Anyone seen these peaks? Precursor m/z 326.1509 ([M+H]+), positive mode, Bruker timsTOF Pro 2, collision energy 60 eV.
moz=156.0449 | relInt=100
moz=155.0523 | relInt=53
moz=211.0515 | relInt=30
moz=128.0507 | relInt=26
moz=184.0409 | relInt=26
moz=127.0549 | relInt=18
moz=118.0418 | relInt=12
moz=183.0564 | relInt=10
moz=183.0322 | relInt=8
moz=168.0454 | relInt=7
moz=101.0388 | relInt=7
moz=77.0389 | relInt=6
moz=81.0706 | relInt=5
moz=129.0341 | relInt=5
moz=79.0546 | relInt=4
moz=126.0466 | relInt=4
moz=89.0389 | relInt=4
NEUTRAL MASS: 325.1426
FORMULA: C18H19N3O3
PRECURSOR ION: C18H20N3O3+
FRAGMENTS: 211.0515 C12H7N2O2+, 183.0564 C11H7N2O+, 168.0454 C11H6NO+, 118.0418 C6H4N3+, 101.0388 C8H5+, 81.0706 C6H9+, 79.0546 C6H7+, 77.0389 C6H5+
GROUPS: amide; alcohol; benzene ring; furan; pyrazole
SMILES: O=C(NCC1(CO)CCC1)c1c[nH]nc1-c1cc2ccccc2o1
